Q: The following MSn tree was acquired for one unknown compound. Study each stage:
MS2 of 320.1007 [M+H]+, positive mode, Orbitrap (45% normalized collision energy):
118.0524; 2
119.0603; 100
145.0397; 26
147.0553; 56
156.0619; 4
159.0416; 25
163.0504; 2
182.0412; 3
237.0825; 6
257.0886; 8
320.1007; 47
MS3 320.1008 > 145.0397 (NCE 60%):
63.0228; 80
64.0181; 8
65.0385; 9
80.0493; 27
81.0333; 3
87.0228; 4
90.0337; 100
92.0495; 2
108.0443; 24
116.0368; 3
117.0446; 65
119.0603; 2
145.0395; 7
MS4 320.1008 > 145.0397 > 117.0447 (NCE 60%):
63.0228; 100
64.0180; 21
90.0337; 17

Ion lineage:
C16H13F3N3O+ -(C8H8F3N)-> C8H5N2O+ -(CO)-> C7H5N2+
What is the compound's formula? C16H12F3N3O
Please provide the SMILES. O=C(NCc1cccc(C(F)(F)F)c1)c1c[nH]c2ncccc12
State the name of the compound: N-{[3-(TRIFLUOROMETHYL)PHENYL]METHYL}-1H-PYRROLO[2,3-B]PYRIDINE-3-CARBOXAMIDE
